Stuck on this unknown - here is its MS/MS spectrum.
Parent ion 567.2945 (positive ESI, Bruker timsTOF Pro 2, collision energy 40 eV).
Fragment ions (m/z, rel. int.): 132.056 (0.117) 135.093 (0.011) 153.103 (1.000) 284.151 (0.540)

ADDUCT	[2M+H]+
FORMULA	C15H17N5O
SMILES	c1[nH]ncc1C1OCCCC1CNc1cccnc1C#N
NAME	3-({[(2R,3S)-2-(1H-pyrazol-4-yl)oxan-3-yl]methyl}amino)pyridine-2-carbonitrile
